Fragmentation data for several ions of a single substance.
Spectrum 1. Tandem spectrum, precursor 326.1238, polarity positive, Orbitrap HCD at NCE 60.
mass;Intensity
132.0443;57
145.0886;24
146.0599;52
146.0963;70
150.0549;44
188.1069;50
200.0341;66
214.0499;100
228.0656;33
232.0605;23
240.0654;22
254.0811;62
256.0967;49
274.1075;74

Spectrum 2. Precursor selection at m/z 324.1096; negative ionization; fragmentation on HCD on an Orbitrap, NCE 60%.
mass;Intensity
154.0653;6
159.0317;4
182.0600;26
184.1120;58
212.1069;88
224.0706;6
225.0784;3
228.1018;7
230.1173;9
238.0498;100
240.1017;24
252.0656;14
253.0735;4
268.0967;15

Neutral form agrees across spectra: 325.1165 from 326.1238 as [M+H]+; 325.1169 from 324.1096 as [M-H]-.
Formula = C16H15N5O3
Fragments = from the [M-H]- precursor, 240.1017 C15H14NO2-; 238.0498 C14H8NO3-; 212.1069 C14H14NO-; 184.1120 C13H14N-; 182.0600 C12H8NO-
Smiles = [nH]1nnc(C(=O)c2c(O)c3cccc4c3n(c2=O)C(C)C4(C)C)n1
Name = 6-hydroxy-1,1,2-trimethyl-5-(1H-tetraazol-5-ylcarbonyl)-1,2-dihydro-4H-pyrrolo[3,2,1-ij]quinolin-4-one
